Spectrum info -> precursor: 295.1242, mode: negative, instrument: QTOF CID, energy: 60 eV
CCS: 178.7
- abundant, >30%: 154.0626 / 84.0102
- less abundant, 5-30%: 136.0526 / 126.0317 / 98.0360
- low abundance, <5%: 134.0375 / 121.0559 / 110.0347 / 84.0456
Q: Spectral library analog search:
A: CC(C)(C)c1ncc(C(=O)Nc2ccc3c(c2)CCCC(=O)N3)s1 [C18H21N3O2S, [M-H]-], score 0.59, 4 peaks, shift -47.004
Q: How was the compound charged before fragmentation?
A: [M-H]-
Q: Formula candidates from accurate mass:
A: C13H20N4O2S (+2.6 ppm), C9H20N4O7 (-5.8 ppm), C14H21N2O3P (+8.4 ppm); 27 CHNOPSFCl formulas within 10 ppm
Q: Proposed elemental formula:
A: C13H20N4O2S
Q: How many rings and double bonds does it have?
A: 6
Q: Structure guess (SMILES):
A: C1(O)CCN(C(=O)Nc2nnc(C3CCCCC3)s2)C1
